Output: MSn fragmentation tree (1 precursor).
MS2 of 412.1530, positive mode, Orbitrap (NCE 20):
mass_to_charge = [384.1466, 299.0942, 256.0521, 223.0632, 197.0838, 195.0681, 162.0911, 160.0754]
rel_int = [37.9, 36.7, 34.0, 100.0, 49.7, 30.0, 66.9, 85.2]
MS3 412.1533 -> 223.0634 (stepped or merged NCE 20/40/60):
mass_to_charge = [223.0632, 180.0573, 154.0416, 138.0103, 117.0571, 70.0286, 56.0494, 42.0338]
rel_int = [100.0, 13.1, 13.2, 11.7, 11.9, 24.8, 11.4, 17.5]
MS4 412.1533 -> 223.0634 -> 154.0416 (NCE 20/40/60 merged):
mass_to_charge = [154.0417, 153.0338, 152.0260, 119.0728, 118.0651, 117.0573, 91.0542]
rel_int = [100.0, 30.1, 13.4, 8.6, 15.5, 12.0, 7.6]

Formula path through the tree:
C21H23ClN5O2+ -(C10H11N3O)-> C11H12ClN2O+ -(C3H3NO)-> C8H9ClN+
adduct	[M+H]+
formula	C21H22ClN5O2
smiles	CCC(C(=O)N1CCN(c2cccc(Cl)c2)CC1)n1nnc2ccccc2c1=O
